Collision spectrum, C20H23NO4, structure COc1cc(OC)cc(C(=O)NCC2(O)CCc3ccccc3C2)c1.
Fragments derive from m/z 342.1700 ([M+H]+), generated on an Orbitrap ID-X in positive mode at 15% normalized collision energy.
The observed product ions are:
m/z 143.0855, height 100; m/z 151.0753, height 16; m/z 165.0547, height 15; m/z 194.0813, height 19; m/z 324.1597, height 77; m/z 342.1667, height 5
